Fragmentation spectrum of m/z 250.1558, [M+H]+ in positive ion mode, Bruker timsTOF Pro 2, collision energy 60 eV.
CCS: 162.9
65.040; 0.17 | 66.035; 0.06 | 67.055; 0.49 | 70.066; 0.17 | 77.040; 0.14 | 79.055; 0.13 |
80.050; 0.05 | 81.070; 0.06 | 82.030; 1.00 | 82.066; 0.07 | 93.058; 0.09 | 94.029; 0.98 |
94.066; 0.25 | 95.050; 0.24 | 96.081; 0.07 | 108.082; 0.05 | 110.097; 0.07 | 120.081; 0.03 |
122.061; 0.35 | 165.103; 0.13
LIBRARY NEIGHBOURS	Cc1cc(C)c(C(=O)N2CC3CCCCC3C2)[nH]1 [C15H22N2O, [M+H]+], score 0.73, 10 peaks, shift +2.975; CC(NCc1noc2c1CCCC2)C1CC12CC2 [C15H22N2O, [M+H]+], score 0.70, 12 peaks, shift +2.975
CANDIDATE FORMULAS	C13H19N3O2 (+3.2 ppm), C12H24ClNO2 (-4.1 ppm), C8H20ClN7 (+6.6 ppm); 5 CHNOPSFCl formulas within 10 ppm
FORMULA	C13H19N3O2
NAME	2-[4-(1,3-oxazol-5-yl)piperidin-1-yl]-N-(prop-2-en-1-yl)acetamide
SMILES	C=CCNC(=O)CN1CCC(c2cnco2)CC1
